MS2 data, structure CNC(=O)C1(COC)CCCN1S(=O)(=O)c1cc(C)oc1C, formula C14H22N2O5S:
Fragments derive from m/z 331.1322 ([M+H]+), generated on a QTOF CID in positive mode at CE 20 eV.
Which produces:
high, > 30 %	272.096 [C12H18NO4S+]	114.092 [C6H12NO+]
mid, 5–30 %	331.133 [C14H23N2O5S+]	299.108 [C13H19N2O4S+]	242.085 [C11H16NO3S+]	159.012 [C6H7O3S+]	139.076 [C8H11O2+]
low, ≤ 5 %	235.076 [C8H15N2O4S+]	123.093 [C7H11N2+]	112.077 [C6H10NO+]	95.050 [C6H7O+]	82.066 [C5H8N+]
